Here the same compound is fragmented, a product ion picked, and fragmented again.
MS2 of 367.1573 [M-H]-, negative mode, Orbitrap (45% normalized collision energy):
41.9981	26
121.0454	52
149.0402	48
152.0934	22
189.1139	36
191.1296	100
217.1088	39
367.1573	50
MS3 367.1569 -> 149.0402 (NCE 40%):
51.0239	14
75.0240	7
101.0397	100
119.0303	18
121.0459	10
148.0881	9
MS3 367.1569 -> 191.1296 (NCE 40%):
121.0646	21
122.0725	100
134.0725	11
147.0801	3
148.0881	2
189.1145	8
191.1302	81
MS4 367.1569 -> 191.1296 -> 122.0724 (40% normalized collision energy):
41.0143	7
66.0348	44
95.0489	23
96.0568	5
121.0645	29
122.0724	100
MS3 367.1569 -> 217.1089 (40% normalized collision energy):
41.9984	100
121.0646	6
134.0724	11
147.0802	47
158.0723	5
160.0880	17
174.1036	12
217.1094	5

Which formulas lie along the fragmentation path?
C20H20FN4O2- -(C10H5FO2)-> C10H15N4- -(C4H7N)-> C6H8N3-
C20H20FN4O2- -(C9H7FO)-> C11H13N4O-
Q: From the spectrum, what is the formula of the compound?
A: C20H21FN4O2
Q: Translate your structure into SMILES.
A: Cc1c(C(=O)N2CCCC(c3n[nH]c(C4CC4)n3)C2)oc2ccc(F)cc12
